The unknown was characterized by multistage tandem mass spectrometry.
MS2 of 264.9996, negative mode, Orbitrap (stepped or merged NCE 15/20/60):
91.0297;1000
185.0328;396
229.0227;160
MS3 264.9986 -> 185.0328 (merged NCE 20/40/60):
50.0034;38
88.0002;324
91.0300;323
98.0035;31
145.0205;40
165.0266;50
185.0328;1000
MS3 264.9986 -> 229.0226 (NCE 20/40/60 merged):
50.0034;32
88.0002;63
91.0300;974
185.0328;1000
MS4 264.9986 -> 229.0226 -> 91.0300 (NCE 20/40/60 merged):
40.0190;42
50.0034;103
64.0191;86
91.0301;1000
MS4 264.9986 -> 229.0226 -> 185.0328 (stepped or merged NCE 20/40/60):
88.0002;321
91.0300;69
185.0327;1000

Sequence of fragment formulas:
C9H5ClF3N2O2- -(CHClO2)-> C8H4F3N2-
C9H5ClF3N2O2- -(ClH)-> C9H4F3N2O2- -(CO2)-> C8H4F3N2-
{"adduct": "[M+Cl]-", "formula": "C9H5F3N2O2", "smiles": "C(F)(F)(F)c1cn2cccc(C(=O)O)c2n1", "name": "2-(Trifluoromethyl)imidazo[1,2-a]pyridine-8-carboxylic acid"}
